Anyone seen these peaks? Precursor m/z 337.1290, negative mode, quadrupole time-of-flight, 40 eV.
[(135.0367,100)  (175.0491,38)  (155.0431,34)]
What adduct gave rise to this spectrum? [M-H]-. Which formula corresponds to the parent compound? C16H17F3N4O. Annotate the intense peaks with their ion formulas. 175.0491 C7H6F3N2-, 155.0431 C7H5F2N2-, 135.0367 C7H4FN2-. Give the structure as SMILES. Cc1cc(NC(=O)NCCc2cccnc2C)cnc1C(F)(F)F.
